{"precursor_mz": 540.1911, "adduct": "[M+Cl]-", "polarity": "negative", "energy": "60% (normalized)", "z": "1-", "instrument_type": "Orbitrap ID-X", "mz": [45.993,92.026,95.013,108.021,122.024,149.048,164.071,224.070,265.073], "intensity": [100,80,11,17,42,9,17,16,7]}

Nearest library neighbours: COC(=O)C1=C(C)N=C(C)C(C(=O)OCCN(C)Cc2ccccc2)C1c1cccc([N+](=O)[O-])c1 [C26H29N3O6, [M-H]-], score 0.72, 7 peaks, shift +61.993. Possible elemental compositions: C19H33FN7O6P (+0.6 ppm), C28H31N3O6 (+0.8 ppm), C18H40N3O9PS (-1.2 ppm), C23H40ClN3O3S2 (+3.4 ppm); 125 CHNOPSFCl formulas within 5 ppm. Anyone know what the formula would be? C28H31N3O6. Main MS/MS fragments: 45.993 NO2-. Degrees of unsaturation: 15. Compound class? Benzylpiperidines. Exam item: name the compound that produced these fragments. Benidipine. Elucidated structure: COC(=O)C1=C(C)NC(C)=C(C(=O)OC2CCCN(Cc3ccccc3)C2)C1c1cccc([N+](=O)[O-])c1.
